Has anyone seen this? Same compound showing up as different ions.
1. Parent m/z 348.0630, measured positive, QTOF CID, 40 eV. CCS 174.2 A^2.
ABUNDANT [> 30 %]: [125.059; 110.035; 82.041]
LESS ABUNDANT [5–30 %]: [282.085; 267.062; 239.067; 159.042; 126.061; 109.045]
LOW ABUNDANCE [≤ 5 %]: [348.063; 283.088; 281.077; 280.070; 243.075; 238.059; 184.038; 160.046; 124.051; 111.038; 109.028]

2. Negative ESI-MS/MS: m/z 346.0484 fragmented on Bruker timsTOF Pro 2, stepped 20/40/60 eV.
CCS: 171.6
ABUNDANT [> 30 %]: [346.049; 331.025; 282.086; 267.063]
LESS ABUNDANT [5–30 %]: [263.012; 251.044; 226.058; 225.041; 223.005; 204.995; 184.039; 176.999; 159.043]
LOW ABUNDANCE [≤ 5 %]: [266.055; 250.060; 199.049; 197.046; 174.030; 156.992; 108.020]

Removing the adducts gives 347.0557 from 348.0630 as [M+H]+; 347.0557 from 346.0484 as [M-H]-.
Composition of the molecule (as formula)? C13H12F3N3O3S. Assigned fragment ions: from the [M+H]+ precursor, 159.042 C8H6F3+, 110.035 C4H4N3O+. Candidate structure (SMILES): COc1cnc(NS(=O)(=O)c2ccc(C(F)(F)F)cc2C)nc1. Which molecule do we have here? N-(5-methoxypyrimidin-2-yl)-2-methyl-4-(trifluoromethyl)benzene-1-sulfonamide.
